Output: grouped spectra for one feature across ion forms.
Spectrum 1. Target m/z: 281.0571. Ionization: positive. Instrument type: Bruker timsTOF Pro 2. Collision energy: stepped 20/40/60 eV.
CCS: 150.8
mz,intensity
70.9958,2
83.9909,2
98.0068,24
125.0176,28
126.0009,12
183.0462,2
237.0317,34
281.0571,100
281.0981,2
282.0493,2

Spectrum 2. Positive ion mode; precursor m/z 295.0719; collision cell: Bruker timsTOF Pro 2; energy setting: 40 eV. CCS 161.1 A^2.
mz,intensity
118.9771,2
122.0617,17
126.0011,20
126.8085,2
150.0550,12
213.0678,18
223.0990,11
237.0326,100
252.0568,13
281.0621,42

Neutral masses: 312.0760 from 281.0571 as [M+H-CH3OH]+; 312.0752 from 295.0719 as [M+H-H2O]+.
Neutral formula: C11H15F3N2O3S
Main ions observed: from the [M+H-H2O]+ precursor, 237.0326 C8H8F3N2OS+; 126.0011 C5H4NOS+
Annotated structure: COCCN(CC(O)C(F)(F)F)C(=O)c1cc(C)sn1
